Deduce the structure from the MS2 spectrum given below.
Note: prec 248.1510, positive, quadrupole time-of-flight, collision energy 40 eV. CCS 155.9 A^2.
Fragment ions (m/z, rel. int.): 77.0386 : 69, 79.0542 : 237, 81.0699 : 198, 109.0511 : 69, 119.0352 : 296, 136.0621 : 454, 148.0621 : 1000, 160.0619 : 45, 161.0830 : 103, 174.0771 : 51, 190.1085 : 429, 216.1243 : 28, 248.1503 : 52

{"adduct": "[M+H]+", "neutral_mass": "247.1433", "formula": "C12H17N5O", "rdbe": "7", "groups": "methoxy; aniline nitrogen; pyrazole; pyrimidine", "smiles": "c1n[nH]c2ncnc(NCCC3CC(OC)C3)c12"}
